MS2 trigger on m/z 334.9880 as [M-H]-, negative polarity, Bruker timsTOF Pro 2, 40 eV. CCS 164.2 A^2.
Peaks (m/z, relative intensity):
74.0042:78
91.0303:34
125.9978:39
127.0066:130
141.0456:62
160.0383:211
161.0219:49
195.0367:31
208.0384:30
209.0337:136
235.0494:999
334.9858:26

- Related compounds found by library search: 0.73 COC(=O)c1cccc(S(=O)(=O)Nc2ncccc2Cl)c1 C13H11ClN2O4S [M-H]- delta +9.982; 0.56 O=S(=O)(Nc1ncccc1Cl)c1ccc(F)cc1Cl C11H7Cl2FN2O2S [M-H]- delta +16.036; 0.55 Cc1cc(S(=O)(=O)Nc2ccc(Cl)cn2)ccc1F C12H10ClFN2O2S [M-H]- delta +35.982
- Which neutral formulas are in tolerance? C7H5F5N4O4S (+0.3 ppm), C12H8ClF3N2O2S (+1.7 ppm), C8H8ClF3N2O7 (-5.8 ppm), C9H9ClN4O6S (+6.4 ppm); 114 CHNOPSFCl formulas within 10 ppm
- Composition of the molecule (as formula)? C12H8ClF3N2O2S
- Assign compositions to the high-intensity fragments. 127.0066 C5H4ClN2-; 91.0303 C5H3N2-
- Any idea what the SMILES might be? O=S(=O)(Nc1ncccc1Cl)c1cccc(C(F)(F)F)c1
